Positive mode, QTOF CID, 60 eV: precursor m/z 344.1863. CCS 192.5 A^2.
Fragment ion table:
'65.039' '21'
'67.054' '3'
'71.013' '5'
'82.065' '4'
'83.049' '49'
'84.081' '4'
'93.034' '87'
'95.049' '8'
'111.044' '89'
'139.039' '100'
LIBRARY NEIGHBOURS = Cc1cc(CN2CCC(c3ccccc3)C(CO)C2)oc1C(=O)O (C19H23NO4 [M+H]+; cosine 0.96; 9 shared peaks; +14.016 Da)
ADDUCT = [M+H]+
NEUTRAL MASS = 343.1784
FORMULA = C20H25NO4
PRECURSOR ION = C20H26NO4+
FRAGMENTS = 139.039 C7H7O3+, 111.044 C6H7O2+, 95.049 C6H7O+, 93.034 C6H5O+, 84.081 C5H10N+, 83.049 C5H7O+, 82.065 C5H8N+, 65.039 C5H5+
GROUPS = carboxylic acid; tertiary amine; benzene ring; piperidine; furan
SMILES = Cc1ccc(C)c(OC2CCN(Cc3cc(C)c(C(=O)O)o3)CC2)c1
